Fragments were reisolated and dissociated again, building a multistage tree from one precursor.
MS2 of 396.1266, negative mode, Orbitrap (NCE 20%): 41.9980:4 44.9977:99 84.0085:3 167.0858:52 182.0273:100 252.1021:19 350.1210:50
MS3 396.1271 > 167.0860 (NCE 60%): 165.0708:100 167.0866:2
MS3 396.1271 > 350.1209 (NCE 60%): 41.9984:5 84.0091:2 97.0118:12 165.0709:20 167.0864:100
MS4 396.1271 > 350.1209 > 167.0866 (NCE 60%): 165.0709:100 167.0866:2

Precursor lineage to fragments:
C22H22NO4S- -(C9H11NO4S)-> C13H11-
C22H22NO4S- -(CH2O2)-> C21H20NO2S- -(C8H9NO2S)-> C13H11-
Adduct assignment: [M+HCOO]-. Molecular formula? C21H21NO2S. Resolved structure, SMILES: Cc1ccsc1C(O)CNC(=O)C(c1ccccc1)c1ccccc1.
